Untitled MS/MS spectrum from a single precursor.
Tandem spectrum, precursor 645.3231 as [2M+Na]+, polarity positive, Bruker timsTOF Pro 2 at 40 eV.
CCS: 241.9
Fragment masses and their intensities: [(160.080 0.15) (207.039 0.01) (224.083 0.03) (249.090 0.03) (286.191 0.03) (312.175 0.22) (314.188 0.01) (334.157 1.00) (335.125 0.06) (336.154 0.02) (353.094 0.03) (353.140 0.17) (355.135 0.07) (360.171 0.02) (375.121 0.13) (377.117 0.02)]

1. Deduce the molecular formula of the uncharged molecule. C15H25N3O2S
2. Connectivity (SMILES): CC1(C)CN(Cc2noc(C3CCCCC3)n2)CCS1=O
